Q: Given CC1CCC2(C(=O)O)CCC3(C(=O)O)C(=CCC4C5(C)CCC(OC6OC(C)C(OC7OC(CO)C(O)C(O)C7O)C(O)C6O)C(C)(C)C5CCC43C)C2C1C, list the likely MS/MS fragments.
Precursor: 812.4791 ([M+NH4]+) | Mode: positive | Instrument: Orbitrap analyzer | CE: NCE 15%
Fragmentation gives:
over 30%: 273.0973 [C12H17O7+]; 469.3321 [C30H45O4+]; 423.3267 [C29H43O2+]; 237.0759 [C12H13O5+]; 111.0438 [C6H7O2+]; 129.0544 [C6H9O3+]; 309.1186 [C12H21O9+]. 5 to 30%: 255.0867 [C12H15O6+]; 147.0650 [C6H11O4+]; 326.1451; 363.1808 [C20H27O6+]; 85.0281 [C4H5O2+].
